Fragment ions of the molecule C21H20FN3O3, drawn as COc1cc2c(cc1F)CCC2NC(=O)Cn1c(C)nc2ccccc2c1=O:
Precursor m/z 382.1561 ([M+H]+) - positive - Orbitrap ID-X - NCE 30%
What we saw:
<peaks>
161.0711:0.09 "C9H9N2O+"
165.0711:1.00 "C10H10FO+"
173.0713:0.05 "C10H9N2O+"
201.0661:0.12 "C11H9N2O2+"
218.0928:0.24 "C11H12N3O2+"
382.1567:0.09 "C21H21FN3O3+"
</peaks>
